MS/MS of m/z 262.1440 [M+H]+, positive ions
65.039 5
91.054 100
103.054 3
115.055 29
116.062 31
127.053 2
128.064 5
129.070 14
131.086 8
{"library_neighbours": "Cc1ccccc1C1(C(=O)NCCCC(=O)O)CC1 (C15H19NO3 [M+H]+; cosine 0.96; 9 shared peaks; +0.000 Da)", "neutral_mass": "261.1365", "candidate_formulas": "C15H19NO3 (+0.9 ppm), C10H20ClN5O (+4.2 ppm), C9H20N5O2P (+4.8 ppm), C8H16FN7O2 (+6.8 ppm); 9 CHNOPSFCl formulas within 10 ppm", "formula": "C15H19NO3", "fragments": "131.086 C10H11+, 129.070 C10H9+, 116.062 C9H8+, 115.055 C9H7+, 91.054 C7H7+", "groups": "carboxylic acid; amide; benzene ring", "smiles": "Cc1ccccc1C1(C(=O)N(C)CCC(=O)O)CC1", "instrument": "Bruker timsTOF Pro 2", "collision_energy": "60 eV", "ccs": "155.9"}
